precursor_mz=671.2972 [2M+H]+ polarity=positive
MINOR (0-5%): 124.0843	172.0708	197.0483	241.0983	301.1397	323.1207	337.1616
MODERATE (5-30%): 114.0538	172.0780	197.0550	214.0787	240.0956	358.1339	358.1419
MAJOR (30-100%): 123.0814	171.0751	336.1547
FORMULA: C14H20F3N3O3
PRECURSOR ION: C28H41F6N6O6+
SMILES: N(CC(=O)N(C)CC(F)(F)F)C(=O)NC(C)c1cc(C)oc1C
INSTRUMENT: Bruker timsTOF Pro 2
COLLISION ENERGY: 20/40/60 eV combined
CCS: 246.4
